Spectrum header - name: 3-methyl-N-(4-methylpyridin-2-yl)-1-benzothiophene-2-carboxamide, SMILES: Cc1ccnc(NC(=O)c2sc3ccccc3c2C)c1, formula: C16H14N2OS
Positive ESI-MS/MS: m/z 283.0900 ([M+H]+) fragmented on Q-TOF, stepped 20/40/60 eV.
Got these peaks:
Mz = [283.0906, 265.0801, 175.0219, 149.0426, 147.0269, 135.0560, 115.0548, 103.0548, 92.0501, 77.0396, 68.9803];
RelativeIntensity = [49, 25, 100, 2, 52, 9, 5, 9, 9, 2, 3];
